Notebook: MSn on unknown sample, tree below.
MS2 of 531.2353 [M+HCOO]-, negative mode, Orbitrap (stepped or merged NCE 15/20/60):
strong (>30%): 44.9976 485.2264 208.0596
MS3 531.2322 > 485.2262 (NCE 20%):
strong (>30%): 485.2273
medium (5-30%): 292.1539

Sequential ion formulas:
C27H35N2O9- -(CH2O2)-> C26H33N2O7-
Formula	C26H34N2O7
Smiles	C(=O)(NCc1cc(OC)cc(OC)c1)C1(C)CCN(C(=O)c2cc(OC)c(OC)c(OC)c2)CC1
Name	N-[(3,5-DIMETHOXYPHENYL)METHYL]-4-METHYL-1-(3,4,5-TRIMETHOXYBENZOYL)PIPERIDINE-4-CARBOXAMIDE
